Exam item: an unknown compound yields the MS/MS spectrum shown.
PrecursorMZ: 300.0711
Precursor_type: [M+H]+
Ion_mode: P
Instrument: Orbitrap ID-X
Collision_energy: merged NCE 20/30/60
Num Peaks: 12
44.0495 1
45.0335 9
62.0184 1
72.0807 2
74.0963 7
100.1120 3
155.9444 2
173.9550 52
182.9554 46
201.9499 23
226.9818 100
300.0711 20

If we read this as [M+H]+, the neutral should be 300.0711 - 1.0073 = 299.0638 Da.
The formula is C12H18BrN3O (+1.7 ppm, RDBE 5).
With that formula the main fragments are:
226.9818 C8H8BrN2O+, loss of diethylamine (C4H11N)
182.9554 C6H4BrN2+, loss of C6H15NO
100.1120 C6H14N+, loss of C6H5BrN2O
74.0963 C4H12N+, loss of C8H7BrN2O
Observed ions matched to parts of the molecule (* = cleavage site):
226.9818 *CCNC(=O)c1ccc(Br)cn1
100.1120 *CCN(CC)CC
74.0963 *N(CC)CC
Answer: C12H18BrN3O, CCN(CC)CCNC(=O)c1ccc(Br)cn1
